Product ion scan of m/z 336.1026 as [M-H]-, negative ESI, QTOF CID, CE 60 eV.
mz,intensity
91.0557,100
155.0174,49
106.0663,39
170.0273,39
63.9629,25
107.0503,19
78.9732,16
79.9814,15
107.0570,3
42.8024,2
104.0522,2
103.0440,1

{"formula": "C15H19N3O4S", "smiles": "Cc1ccc(S(=O)(=O)NC(C(=O)O)c2c(C)nn(C)c2C)cc1"}
